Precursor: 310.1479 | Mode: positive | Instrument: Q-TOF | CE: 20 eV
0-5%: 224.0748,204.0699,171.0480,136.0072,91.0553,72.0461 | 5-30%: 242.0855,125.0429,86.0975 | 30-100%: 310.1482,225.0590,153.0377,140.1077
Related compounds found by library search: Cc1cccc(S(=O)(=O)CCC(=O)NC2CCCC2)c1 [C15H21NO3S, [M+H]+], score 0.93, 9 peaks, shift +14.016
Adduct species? [M+H]+
Formula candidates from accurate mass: C16H23NO3S (+2.5 ppm), C14H25F2NS2 (+3.2 ppm), C13H21F2NO5 (+6.0 ppm), C8H20ClN9O2 (-7.2 ppm), C11H21F2N5OS (-9.3 ppm); 25 CHNOPSFCl formulas within 10 ppm
What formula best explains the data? C16H23NO3S
Fragment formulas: 242.0855 C11H16NO3S+; 225.0590 C11H13O3S+; 153.0377 C8H9OS+; 140.1077 C8H14NO+; 125.0429 C7H9S+
Key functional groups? amide; sulfone; benzene ring
Propose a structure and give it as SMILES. Cc1ccc(S(=O)(=O)CCC(=O)NC2CCCC2)c(C)c1
